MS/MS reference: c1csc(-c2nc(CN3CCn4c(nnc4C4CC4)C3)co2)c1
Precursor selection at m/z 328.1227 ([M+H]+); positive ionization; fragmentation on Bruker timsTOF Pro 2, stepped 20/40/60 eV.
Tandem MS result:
MZ  rel. int. [%]
109.0114  65
122.0720  3
136.0224  11
136.0875  3
149.0836  9
163.0982  22
164.0171  11
164.1060  30
328.1231  100
CCS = 168.0
